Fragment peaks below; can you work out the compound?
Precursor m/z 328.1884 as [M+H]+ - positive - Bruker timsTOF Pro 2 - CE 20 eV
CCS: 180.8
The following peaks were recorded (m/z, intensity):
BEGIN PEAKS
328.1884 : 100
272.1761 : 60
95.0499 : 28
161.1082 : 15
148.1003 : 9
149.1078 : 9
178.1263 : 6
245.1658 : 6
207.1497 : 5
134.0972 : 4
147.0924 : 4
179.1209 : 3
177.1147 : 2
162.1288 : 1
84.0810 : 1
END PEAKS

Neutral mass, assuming [M+H]+: 328.1884 - 1.0073 = 327.1811 Da.
Searched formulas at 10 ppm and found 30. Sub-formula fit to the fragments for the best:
C18H24F3NO +0.4 ppm, 62%
C16H21N7O +1.1 ppm, 91%
C13H22FN7O2 -2.4 ppm, 55%
Note: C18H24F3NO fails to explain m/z 161.1082, but C16H21N7O accounts for it as C10H13N2+.
Fragment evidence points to C16H21N7O; deviation +1.1 ppm, 10 rings plus double bonds.
So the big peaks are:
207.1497 C12H19N2O+, loss of C4H3N5
161.1082 C10H13N2+, loss of C6H9N5O
149.1078 C9H13N2+, loss of C7H9N5O
148.1003 C9H12N2+, loss of C7H10N5O
147.0924 C9H11N2+, loss of C7H11N5O
134.0972 C9H12N+, loss of C7H10N6O
95.0499 C6H7O+, loss of C10H15N7
Portions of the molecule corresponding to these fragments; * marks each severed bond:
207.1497 *N1CCC(C)(CNC(=O)C2=CCCC2)C1
95.0499 *C(=O)C1=CCCC1
Structure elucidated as CC1(CNC(=O)C2=CCCC2)CCN(c2ccc3nnnn3n2)C1; its formula is C16H21N7O.
